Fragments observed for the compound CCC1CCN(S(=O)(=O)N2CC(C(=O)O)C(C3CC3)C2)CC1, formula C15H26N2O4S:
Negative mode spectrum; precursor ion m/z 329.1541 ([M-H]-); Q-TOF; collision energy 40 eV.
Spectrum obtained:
mass/charge Rel. Int.
285.166     1000
191.087     416
176.075     193
91.982      141
174.059     61
64.971      30
94.993      24
Collision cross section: 178.7
